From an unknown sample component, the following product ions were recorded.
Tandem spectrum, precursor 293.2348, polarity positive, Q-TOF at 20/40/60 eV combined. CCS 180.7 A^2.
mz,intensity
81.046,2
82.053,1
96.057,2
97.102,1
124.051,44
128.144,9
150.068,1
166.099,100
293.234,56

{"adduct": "[M+H]+", "precursor_ion": "C16H29N4O+", "fragments": "166.099 C8H12N3O+, 128.144 C8H18N+, 124.051 C5H6N3O+", "formula": "C16H28N4O", "smiles": "CC(C)c1nn(C)cc1NC(=O)N(C)CC1CCCCC1"}
